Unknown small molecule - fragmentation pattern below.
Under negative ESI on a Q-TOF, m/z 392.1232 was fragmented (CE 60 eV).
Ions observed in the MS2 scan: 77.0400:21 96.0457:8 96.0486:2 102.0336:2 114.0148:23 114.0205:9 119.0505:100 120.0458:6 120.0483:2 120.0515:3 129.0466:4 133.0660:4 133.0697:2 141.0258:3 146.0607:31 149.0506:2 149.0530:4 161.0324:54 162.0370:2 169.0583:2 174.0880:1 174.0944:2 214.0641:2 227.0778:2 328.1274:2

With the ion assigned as [M-H]-, the free molecule has mass 392.1232 + 1.0073 = 393.1305.
formula_candidates=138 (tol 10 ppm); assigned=C19H18F3N3O3; error=+1.1 ppm; rdbe=11
The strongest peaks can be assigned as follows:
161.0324 C6H4F3N2-, loss of C13H13NO3
146.0607 C9H8NO-, loss of C10H9F3N2O2
120.0458 C7H6NO-, loss of C12H11F3N2O2
96.0457 C5H6NO-, loss of C14H11F3N2O2
77.0400 C6H5-, loss of C13H12F3N3O3
The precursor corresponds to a C19H18F3N3O3 species with structure O=C(O)c1ccc(C(=O)NC2CCN(c3ccc(C(F)(F)F)cn3)CC2)cc1.
